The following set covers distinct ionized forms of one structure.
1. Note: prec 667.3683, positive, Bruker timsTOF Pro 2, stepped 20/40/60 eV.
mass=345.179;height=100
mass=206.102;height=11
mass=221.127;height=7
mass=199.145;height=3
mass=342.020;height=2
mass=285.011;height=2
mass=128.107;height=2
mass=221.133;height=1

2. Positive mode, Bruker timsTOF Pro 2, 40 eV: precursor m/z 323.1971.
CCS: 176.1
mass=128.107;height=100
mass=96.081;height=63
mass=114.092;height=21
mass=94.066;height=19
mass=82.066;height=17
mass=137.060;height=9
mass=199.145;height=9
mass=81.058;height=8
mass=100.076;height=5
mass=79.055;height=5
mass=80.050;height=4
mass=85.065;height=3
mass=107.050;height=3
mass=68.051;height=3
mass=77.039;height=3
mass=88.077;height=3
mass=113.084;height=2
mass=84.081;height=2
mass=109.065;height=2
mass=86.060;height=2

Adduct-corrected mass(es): 322.1895 from 667.3683 as [2M+Na]+; 322.1898 from 323.1971 as [M+H]+.
Empirical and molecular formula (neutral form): C17H26N2O4. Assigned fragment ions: from the [2M+Na]+ precursor, 345.179 C17H26N2NaO4+, 221.127 C10H18N2NaO2+. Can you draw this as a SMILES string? COc1cccc(OCC(=O)N(C)CC2CC(OC)CN2C)c1. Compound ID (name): N-{[(2S,4S)-4-methoxy-1-methylpyrrolidin-2-yl]methyl}-2-(3-methoxyphenoxy)-N-methylacetamide.
